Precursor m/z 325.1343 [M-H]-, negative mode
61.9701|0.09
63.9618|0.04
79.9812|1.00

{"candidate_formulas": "C12H16F2N8O (+0.2 ppm), C14H22N4O3S (+1.0 ppm), C19H19FN2O2 (-4.5 ppm), C12H19FN8S (-6.6 ppm); 42 CHNOPSFCl formulas within 10 ppm", "formula": "C14H22N4O3S", "precursor_ion": "C14H21N4O3S-", "groups": "amide; sulfonamide; pyridine; piperidine", "smiles": "CC(CNC(=O)c1cccnc1N1CCCCC1)S(N)(=O)=O", "name": "2-(piperidin-1-yl)-N-(2-sulfamoylpropyl)pyridine-3-carboxamide", "instrument": "Bruker timsTOF Pro 2", "collision_energy": "40 eV", "ccs": "174.7"}
